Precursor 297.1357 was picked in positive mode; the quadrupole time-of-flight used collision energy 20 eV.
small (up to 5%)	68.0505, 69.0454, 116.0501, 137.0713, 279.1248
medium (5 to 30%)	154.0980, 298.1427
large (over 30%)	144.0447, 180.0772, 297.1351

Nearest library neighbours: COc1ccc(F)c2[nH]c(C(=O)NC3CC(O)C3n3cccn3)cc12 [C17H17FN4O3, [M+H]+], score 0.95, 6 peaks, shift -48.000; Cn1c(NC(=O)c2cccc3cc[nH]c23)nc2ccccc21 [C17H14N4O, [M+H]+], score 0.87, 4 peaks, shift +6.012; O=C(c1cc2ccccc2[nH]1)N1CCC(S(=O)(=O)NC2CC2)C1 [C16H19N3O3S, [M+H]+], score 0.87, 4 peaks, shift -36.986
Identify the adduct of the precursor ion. [M+H]+
Neutral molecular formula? C16H16N4O2
Can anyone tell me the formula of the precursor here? C16H17N4O2+
What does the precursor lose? H2O (water) to 279.1248
Tentative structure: O=C(NC1CC(O)C1n1cccn1)c1cc2ccccc2[nH]1
